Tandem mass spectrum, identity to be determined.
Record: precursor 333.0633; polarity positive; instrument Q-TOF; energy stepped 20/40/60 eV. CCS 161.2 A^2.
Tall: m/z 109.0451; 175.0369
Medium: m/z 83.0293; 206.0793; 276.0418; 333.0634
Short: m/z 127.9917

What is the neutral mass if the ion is [M+H]+? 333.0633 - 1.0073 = 332.0560 Da.
Of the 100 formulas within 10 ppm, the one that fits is C12H11F3N4O2S (+1.6 ppm, RDBE 8).
Observed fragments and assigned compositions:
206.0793 C9H11F3NO+, loss of C3HN3OS
175.0369 C8H6F3O+, loss of C4H6N4OS
127.9917 C3H2N3OS+, loss of C9H10F3NO
Answer: 1-methyl-3-(1,3,4-thiadiazol-2-yl)-1-{[2-(trifluoromethoxy)phenyl]methyl}urea; C12H11F3N4O2S; CN(Cc1ccccc1OC(F)(F)F)C(=O)Nc1nncs1
